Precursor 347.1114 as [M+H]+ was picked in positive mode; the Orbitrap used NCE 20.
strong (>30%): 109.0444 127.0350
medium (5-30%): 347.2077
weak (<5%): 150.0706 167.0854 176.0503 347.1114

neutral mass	346.1041
precursor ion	C17H14F3N4O+
fragments	127.0350 C7H5F2+; 109.0444 C7H6F+
diagnostic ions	109.0444 = fluorobenzyl
formula	C17H13F3N4O
rdbe	12
groups	amide, benzene ring, aryl fluoride
smiles	O=C(NCc1ccc(F)cc1F)c1cn(Cc2ccc(F)cc2)nn1
name	N-[(2,4-difluorophenyl)methyl]-1-[(4-fluorophenyl)methyl]-1H-1,2,3-triazole-4-carboxamide
